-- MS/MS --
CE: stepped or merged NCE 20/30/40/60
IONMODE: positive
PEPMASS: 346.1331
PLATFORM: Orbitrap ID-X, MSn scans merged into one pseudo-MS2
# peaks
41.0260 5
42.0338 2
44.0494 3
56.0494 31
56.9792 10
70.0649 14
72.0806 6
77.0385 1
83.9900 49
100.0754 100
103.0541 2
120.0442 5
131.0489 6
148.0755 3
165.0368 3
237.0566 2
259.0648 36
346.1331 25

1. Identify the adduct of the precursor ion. [M+H]+
2. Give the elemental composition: C16H19N5O2S
3. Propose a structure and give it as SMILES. CCOc1ccccc1-c1nn2c(CN3CCOCC3)nnc2s1
4. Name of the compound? 6-(2-ethoxyphenyl)-3-(morpholin-4-ylmethyl)[1,2,4]triazolo[3,4-b][1,3,4]thiadiazole
